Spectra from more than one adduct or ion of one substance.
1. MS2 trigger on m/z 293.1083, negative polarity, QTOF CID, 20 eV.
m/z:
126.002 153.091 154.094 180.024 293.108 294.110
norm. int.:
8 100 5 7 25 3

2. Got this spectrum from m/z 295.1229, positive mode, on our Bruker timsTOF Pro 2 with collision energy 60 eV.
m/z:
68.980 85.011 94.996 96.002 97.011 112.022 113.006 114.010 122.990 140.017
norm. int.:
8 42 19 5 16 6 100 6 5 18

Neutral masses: 294.1156 from 293.1083 as [M-H]-; 294.1156 from 295.1229 as [M+H]+.
Provide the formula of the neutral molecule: C13H18N4O2S. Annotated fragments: from the [M-H]- precursor, 180.024 C7H6N3OS-, 126.002 C5H4NOS-. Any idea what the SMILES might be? CC(C)(C)Cc1nnc(NCc2cc(C(N)=O)cs2)o1.
